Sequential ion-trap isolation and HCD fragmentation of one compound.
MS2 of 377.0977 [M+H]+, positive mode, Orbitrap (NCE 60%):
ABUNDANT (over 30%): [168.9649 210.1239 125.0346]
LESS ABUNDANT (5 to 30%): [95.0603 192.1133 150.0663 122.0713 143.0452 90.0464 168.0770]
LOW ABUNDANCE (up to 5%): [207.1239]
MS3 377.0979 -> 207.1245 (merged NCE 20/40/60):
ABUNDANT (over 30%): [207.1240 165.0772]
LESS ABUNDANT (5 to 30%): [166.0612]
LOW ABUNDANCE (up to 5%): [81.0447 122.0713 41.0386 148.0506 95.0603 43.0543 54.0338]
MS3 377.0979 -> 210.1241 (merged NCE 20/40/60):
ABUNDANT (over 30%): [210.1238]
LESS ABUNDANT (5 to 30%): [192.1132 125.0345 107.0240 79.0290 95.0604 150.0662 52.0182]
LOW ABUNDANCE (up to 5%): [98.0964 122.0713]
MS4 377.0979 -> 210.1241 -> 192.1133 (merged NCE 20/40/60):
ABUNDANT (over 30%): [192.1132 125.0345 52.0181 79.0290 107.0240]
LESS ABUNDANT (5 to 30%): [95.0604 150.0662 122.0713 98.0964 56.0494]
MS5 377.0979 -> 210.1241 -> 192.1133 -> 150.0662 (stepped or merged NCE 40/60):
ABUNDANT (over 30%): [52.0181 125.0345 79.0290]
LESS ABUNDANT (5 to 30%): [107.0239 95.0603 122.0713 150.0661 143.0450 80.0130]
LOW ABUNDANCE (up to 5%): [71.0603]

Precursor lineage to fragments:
C17H22BrN4O+ -(C7H7Br)-> C10H15N4O+
1. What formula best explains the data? C17H21BrN4O
2. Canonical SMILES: CCCN1CCn2cc(C(=O)NCc3ccc(Br)cc3)nc2C1
3. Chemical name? N-[(4-BROMOPHENYL)METHYL]-7-PROPYL-5H,6H,7H,8H-IMIDAZO[1,2-A]PYRAZINE-2-CARBOXAMIDE
